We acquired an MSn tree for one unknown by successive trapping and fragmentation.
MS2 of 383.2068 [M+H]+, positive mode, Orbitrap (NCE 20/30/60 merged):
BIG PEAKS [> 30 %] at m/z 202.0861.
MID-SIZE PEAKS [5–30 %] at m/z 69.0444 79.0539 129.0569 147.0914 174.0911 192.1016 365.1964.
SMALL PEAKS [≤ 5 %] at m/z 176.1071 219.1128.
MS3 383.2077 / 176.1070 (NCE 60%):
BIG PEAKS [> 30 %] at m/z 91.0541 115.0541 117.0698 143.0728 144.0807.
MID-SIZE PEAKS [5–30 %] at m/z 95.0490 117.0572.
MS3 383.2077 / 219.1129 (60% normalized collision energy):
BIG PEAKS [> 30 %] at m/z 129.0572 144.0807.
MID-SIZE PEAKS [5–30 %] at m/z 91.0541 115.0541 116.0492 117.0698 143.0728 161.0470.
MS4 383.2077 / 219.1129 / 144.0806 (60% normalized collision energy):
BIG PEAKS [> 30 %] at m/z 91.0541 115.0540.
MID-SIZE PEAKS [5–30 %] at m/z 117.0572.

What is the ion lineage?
C21H27N4O3+, minus C10H13N3O2 gives C11H14NO+
C21H27N4O3+, minus C9H12N2O gives C12H15N2O2+, minus C2H5NO2 gives C10H10N+
MolecularFormula:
C21H26N4O3
SMILES:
COCCn1ccc2c(C(=O)NC3CC(Cn4cccn4)CC3O)cccc21
